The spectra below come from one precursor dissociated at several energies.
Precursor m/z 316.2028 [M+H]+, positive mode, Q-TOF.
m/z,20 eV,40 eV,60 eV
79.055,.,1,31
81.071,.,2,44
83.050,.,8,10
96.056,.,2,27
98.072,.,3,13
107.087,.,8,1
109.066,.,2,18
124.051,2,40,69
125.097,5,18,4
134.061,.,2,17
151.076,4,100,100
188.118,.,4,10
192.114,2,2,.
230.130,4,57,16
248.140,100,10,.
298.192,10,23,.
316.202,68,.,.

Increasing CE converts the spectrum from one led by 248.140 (C13H18N3O2+) to one led by 151.076 (C9H11O2+).
FRAGMENTS: 298.192 C18H24N3O+; 248.140 C13H18N3O2+; 230.130 C13H16N3O+; 188.118 C11H14N3+; 151.076 C9H11O2+; 134.061 C8H8NO+; 125.097 C8H13O+; 124.051 C5H6N3O+
FORMULA: C18H25N3O2
SMILES: C1(C(C)n2nc(NC(=O)c3cc(C(C)C)oc3C)cc2C)CC1
